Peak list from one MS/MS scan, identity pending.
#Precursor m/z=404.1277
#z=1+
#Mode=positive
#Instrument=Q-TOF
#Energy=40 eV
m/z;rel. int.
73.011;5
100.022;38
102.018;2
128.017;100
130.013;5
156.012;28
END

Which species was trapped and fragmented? [M+H]+. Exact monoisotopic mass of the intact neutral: 403.1202. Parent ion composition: C19H22N3O5S+. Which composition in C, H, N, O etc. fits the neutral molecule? C19H21N3O5S. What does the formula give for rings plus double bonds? 11. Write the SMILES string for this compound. Cc1csc(=O)n1CC(=O)N1CC(C(=O)N2CCOCC2)Oc2ccccc21.
